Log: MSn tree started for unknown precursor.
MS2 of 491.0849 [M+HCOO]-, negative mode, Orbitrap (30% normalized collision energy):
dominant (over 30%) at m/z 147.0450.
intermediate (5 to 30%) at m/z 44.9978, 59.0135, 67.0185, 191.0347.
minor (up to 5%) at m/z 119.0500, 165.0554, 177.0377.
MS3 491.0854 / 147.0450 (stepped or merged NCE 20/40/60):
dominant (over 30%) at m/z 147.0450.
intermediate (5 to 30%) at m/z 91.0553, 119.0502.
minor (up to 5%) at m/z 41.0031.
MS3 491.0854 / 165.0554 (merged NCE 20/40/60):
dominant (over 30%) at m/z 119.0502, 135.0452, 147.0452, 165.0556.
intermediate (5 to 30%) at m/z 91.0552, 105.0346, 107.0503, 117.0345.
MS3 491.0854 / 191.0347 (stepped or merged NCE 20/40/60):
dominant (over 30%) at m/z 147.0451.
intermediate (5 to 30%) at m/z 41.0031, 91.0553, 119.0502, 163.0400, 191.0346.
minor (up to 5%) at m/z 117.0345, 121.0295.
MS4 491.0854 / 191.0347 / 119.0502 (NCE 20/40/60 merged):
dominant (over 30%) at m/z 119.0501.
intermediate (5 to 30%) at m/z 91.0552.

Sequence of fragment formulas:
C19H23O13S-, minus C10H16O11S gives C9H7O2-
C19H23O13S-, minus C10H14O10S gives C9H9O3-
C19H23O13S-, minus C9H16O9S gives C10H7O4-, minus C2O3 gives C8H7O-
1. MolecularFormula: C18H22O11S
2. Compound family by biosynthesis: Terpenoids; Monoterpenoids
3. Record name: Paederoside
4. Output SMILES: C(=O)(OCC1=CC2OC(=O)C3=COC(OC4OC(CO)C(O)C(O)C4O)C1C32)SC
5. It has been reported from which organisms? Paederia scandens, Paederia foetida, Saprosma scortechinii, Plocama calabrica
